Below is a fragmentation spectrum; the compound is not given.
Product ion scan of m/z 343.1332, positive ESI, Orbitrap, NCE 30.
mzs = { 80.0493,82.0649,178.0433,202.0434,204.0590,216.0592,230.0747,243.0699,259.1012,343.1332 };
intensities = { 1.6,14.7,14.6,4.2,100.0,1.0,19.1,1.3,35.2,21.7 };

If [M+H]+ is correct, the neutral compound is 343.1332 - 1.0073 = 342.1259 Da.
Of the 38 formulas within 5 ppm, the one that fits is C16H18N6OS (-1.0 ppm, RDBE 11).
Main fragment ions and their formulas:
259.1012 C13H15N4S+, loss of C3H4N2O
230.0747 C12H12N3S+, loss of C4H7N3O
204.0590 C10H10N3S+, loss of C6H9N3O
178.0433 C8H8N3S+, loss of C8H11N3O
82.0649 C5H8N+, loss of C11H11N5OS
Substructure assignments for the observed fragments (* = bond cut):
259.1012 *CN1CCN(c2ccc(-c3cccs3)nn2)CC1
230.0747 *CCN(CC*)c1ccc(-c2cccs2)nn1
178.0433 *N(*)c1ccc(-c2cccs2)nn1
Taken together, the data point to Cc1nc(CN2CCN(c3ccc(-c4cccs4)nn3)CC2)no1 (C16H18N6OS).
